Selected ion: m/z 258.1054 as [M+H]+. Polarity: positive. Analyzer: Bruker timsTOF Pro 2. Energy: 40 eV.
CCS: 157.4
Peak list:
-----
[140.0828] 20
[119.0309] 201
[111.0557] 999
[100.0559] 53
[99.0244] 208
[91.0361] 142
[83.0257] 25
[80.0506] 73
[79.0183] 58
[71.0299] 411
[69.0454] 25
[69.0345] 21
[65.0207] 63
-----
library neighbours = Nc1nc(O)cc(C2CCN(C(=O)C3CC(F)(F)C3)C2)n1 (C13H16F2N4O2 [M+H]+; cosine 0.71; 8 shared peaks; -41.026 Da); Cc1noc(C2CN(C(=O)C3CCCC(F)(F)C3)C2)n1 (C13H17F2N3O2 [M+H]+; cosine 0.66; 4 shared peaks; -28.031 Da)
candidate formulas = C11H13F2N3O2 (+2.1 ppm), C9H18F2NO3P (-4.3 ppm), C6H14ClF2N7 (+5.4 ppm), C11H16FN3OS (-6.6 ppm); 16 CHNOPSFCl formulas within 10 ppm
formula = C11H13F2N3O2
rdbe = 6
smiles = Cc1noc(C2CN(C(=O)C3C(C)C3(F)F)C2)n1
name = 5-[1-(2,2-difluoro-3-methylcyclopropanecarbonyl)azetidin-3-yl]-3-methyl-1,2,4-oxadiazole
